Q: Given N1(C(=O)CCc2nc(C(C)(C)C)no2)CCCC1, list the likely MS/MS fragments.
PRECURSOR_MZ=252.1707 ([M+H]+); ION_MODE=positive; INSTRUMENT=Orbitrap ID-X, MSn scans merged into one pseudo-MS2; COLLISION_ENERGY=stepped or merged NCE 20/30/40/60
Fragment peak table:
154.0862:100 252.1708:31[C13H22N3O2+] 55.0542:29[C4H7+] 98.0600:25[C5H8NO+] 126.0913:24[C7H12NO+] 57.0699:13[C4H9+] 56.0131:8[C2H2NO+] 100.0393:7 72.0807:4[C4H10N+] 55.0178:3[C3H3O+] 84.0444:3[C4H6NO+] 98.0964:3[C6H12N+]
